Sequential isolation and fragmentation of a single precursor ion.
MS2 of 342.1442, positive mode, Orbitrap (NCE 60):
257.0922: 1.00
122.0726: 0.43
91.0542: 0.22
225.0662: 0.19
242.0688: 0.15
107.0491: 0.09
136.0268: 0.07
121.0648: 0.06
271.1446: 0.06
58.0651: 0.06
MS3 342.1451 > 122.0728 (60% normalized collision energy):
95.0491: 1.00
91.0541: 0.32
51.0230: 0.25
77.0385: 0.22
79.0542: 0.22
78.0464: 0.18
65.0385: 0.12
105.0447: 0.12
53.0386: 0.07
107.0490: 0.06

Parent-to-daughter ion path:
C18H20N3O4+ -(C10H10N3O3)-> C8H10O+
1. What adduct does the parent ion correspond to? [M+H]+
2. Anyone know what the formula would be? C18H19N3O4
3. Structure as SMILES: CCC1NC(=O)N(c2ccc(Oc3ccc(C)c(OC)c3)nc2)C1=O
4. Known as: AUT1
